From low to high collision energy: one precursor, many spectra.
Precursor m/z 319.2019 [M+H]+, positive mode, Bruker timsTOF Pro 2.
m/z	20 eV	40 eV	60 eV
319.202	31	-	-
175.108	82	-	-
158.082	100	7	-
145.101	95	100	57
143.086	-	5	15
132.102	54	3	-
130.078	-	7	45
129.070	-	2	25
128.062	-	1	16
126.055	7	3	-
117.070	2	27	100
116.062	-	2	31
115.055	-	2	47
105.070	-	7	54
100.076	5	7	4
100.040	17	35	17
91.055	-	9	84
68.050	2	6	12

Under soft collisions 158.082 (C7H12NO3+) leads; under hard collisions 117.070 (C9H9+) leads.
Fragments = 175.108 C7H15N2O3+, 158.082 C7H12NO3+, 145.101 C11H13+, 143.086 C11H11+, 132.102 C6H14NO2+, 130.078 C10H10+, 129.070 C10H9+, 128.062 C10H8+
Formula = C18H26N2O3
Smiles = COC1CN(C(=O)NC2CCC(C)c3ccccc32)CC1OC
